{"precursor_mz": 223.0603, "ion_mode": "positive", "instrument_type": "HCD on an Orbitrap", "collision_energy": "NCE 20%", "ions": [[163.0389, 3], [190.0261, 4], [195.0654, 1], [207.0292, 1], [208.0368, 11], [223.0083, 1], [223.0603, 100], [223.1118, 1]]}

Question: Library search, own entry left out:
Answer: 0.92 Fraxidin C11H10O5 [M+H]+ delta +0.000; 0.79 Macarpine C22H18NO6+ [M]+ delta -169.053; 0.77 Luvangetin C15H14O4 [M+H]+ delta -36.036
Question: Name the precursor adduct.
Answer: [M+H]+
Question: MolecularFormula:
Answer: C11H10O5
Question: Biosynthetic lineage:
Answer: Shikimates and Phenylpropanoids / Coumarins
Question: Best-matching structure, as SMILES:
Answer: COc1cc2ccc(=O)oc2c(OC)c1O
Question: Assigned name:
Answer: Isofraxidin
Question: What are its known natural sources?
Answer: Eleutherococcus senticosus, Artemisia minor, Artemisia annua, Toona ciliata and 24 more
